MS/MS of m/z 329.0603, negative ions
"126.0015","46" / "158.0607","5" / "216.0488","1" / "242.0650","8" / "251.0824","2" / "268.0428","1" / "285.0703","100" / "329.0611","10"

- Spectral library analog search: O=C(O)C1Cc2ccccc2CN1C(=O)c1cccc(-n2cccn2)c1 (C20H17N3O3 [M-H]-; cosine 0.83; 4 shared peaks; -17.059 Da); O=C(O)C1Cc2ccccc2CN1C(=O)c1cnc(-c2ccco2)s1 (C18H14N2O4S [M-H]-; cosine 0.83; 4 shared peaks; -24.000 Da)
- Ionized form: [M-H]-
- Give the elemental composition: C16H14N2O4S
- Fragment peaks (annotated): 285.0703 C15H13N2O2S-, 242.0650 C14H12NOS-, 158.0607 C10H8NO-, 126.0015 C5H4NOS-
- What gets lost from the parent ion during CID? CO2 (carbon dioxide) to 285.0703
- Any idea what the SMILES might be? C(=O)(c1ccc(C(N)=O)s1)N1Cc2ccccc2CC1C(=O)O
- Instrument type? Bruker timsTOF Pro 2
- Which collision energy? 20 eV
- CCS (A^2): 179.2
